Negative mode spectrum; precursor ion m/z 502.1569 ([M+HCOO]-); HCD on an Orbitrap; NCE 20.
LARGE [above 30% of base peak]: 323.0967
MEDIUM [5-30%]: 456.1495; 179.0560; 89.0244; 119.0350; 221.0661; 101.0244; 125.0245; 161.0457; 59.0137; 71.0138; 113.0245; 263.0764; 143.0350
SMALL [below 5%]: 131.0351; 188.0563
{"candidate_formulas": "C23H30Cl2FNO3 (0.0 ppm), C20H27NO11 (+0.6 ppm), C16H27Cl2F2N7O2 (+3.4 ppm); 122 CHNOPSFCl formulas within 5 ppm", "formula": "C20H27NO11", "fragments": "456.1495 C20H26NO11-, 221.0661 C8H13O7-, 179.0560 C6H11O6-, 161.0457 C6H9O5-, 125.0245 C6H5O3-, 119.0350 C4H7O4-, 101.0244 C4H5O3-, 89.0244 C3H5O3-", "class": "Carbohydrates and carbohydrate conjugates", "np_class": "Amino acids and Peptides; Amino acid glycosides; Cyanogenic glycosides", "smiles": "N#CC(OC1OC(COC2OC(CO)C(O)C(O)C2O)C(O)C(O)C1O)c1ccccc1", "main_genus": "Prunus"}
